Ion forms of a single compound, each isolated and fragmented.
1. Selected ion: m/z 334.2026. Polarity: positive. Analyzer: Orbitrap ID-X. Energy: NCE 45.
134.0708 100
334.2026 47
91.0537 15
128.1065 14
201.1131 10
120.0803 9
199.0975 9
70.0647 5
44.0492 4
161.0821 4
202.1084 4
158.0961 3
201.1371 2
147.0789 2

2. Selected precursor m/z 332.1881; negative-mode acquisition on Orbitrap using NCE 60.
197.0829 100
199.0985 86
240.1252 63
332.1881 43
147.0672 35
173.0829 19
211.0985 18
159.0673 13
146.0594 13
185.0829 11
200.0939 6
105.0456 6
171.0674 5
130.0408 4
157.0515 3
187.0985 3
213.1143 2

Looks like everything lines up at 333.1953 from 334.2026 as [M+H]+, 333.1954 from 332.1881 as [M-H]- neutral.
Formula: C20H23N5
Fragments: from the [M+H]+ precursor, 201.1131 C11H13N4+; 199.0975 C11H11N4+; 134.0708 C7H8N3+; 120.0803 C8H10N+; 91.0537 C7H7+
Smiles: Cc1cc2ncnc(N3CC4CN(Cc5ccccc5)CC4C3)c2[nH]1
